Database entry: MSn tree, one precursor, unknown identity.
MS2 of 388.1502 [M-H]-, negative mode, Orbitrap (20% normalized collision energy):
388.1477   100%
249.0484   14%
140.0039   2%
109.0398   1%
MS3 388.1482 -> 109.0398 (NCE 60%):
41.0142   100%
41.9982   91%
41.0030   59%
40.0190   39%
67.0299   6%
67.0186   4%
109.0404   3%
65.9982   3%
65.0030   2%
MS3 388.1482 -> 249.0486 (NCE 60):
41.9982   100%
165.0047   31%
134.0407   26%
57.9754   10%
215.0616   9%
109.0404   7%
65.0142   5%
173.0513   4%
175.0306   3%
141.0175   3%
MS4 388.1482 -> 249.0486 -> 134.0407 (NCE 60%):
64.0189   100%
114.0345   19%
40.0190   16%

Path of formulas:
C20H23FN3O2S- -(C15H18FNOS)-> C5H5N2O-
- From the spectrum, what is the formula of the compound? C20H24FN3O2S
- Enter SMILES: O=C(Cc1cc(=O)nc(SCc2ccc(F)cc2)[nH]1)NCC1CCCCC1
